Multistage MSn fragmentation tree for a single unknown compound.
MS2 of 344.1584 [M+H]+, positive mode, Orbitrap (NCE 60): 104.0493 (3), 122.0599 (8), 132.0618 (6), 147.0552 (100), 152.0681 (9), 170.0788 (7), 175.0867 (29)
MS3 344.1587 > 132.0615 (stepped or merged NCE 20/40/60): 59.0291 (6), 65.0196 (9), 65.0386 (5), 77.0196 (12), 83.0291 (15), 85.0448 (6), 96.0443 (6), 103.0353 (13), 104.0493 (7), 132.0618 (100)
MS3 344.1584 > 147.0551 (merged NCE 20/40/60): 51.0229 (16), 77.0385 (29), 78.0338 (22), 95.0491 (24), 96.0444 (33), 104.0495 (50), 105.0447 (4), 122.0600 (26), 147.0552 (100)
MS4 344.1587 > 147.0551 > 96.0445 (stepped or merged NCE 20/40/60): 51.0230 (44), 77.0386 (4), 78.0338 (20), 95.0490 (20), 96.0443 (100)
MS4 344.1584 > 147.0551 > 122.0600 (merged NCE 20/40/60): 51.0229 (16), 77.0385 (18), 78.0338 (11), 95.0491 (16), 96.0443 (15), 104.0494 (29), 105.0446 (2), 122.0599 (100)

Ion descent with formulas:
C16H21F3N3O2+ -(C10H13FN2O2)-> C6H8F2N+
C16H21F3N3O2+ -(C8H14F3NO)-> C8H7N2O+ -(C3HN)-> C5H6NO+
Give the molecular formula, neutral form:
C16H20F3N3O2
Compound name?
N-(5-cyclobutylpyridin-2-yl)-4-hydroxy-4-(trifluoromethyl)piperidine-1-carboxamide
Deduced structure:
O=C(Nc1ccc(C2CCC2)cn1)N1CCC(O)(C(F)(F)F)CC1
